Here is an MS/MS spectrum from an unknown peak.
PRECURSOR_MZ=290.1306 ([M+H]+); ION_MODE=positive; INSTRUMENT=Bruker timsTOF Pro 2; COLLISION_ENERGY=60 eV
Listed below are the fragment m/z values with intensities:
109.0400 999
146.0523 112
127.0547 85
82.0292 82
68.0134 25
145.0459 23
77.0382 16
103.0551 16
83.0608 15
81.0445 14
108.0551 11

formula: C15H16FN3O2
name: 5-(4-fluorophenyl)-1-(5-methyl-1H-pyrazole-4-carbonyl)pyrrolidin-3-ol
smiles: Cc1[nH]ncc1C(=O)N1CC(O)CC1c1ccc(F)cc1
